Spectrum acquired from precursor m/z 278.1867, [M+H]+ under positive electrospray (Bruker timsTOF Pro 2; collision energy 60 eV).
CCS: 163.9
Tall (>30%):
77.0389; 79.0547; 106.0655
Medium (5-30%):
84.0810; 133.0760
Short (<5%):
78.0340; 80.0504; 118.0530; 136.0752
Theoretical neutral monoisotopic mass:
277.1790
Which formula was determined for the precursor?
C15H24N3O2+
For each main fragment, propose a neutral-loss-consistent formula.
106.0655 C7H8N+; 84.0810 C5H10N+; 77.0389 C6H5+
Formula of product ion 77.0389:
C6H5+
m/z 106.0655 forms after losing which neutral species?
C8H16N2O2
Top-ranked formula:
C15H23N3O2
Total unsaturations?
6
Which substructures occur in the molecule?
amide, tertiary amine, pyridine, morpholine
SMILES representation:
CCc1cccc(C(=O)N2CCOC(CN(C)C)C2)n1
